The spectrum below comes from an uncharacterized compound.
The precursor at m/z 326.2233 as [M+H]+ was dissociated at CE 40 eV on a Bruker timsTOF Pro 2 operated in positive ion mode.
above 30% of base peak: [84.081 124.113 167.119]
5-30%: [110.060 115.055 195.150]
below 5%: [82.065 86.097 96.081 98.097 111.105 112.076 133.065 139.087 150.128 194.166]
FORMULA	C20H27N3O
GROUPS	tertiary amine, urea, benzene ring, piperidine, alkyne
SMILES	N1(C2CCN(C(=O)NCC#Cc3ccccc3)CC2)CCCCC1
